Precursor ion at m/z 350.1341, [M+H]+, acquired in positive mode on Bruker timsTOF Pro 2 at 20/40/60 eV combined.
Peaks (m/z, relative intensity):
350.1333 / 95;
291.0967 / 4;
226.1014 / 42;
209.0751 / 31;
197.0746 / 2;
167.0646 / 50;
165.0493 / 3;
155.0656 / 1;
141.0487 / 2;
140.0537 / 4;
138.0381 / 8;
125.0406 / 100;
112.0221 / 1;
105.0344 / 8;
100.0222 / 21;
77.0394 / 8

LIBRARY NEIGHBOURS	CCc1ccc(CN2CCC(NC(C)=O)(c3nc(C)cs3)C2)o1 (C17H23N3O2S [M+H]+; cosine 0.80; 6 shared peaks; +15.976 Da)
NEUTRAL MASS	349.1260
FORMULA	C17H20FN3O2S
FRAGMENTS	291.0967 C15H16FN2OS+; 226.1014 C10H16N3OS+; 125.0406 C7H6FO+
RDBE	9
SMILES	N(C(C)=O)C1(c2nc(C)cs2)CCN(Cc2ccc(O)c(F)c2)C1
